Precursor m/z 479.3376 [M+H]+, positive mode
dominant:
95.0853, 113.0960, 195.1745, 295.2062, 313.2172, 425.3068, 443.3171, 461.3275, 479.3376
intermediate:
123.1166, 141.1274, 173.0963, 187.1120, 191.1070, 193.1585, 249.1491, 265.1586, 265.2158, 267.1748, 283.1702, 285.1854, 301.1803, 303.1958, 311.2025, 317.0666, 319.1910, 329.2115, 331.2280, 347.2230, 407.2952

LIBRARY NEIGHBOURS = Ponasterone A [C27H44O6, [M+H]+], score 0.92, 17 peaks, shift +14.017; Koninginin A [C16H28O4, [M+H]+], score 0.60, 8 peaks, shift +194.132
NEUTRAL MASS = 478.3294
FORMULA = C28H46O6
CLASS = Lipids and lipid-like molecules > Steroids and steroid derivatives > Bile acids, alcohols and derivatives
SMILES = CC(C)C(C)CC(O)C(C)(O)C1CCC2(O)C3=CC(=O)C4CC(O)C(O)CC4(C)C3CCC12C
REPORTED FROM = Polyporus umbellatus
INSTRUMENT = Orbitrap ID-X
COLLISION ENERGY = 20% (normalized)
